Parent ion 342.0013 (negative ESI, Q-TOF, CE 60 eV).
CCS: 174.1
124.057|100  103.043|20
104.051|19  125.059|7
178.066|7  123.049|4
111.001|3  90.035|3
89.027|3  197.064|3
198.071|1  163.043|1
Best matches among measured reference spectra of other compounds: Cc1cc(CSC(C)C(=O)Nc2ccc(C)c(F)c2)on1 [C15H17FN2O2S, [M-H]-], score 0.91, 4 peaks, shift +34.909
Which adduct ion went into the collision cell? [M-H]-
Candidate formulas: C14H11ClFNO4S (+1.3 ppm), C11H13F3NO2PS2 (+2.4 ppm), C9H15Cl2N5OS2 (-2.7 ppm), C10H4F3N7O2S (-3.9 ppm), C14H12Cl2FN3S (-7.9 ppm); 109 CHNOPSFCl formulas within 10 ppm
Proposed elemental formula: C14H11ClFNO4S
Assigned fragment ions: 124.057 C7H7FN-, 104.051 C7H6N-, 103.043 C7H5N-
What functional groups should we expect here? carboxylic acid; aniline nitrogen; sulfonamide; benzene ring; aryl fluoride; aryl chloride
Structure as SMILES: Cc1ccc(NS(=O)(=O)c2ccc(C(=O)O)cc2Cl)c(F)c1
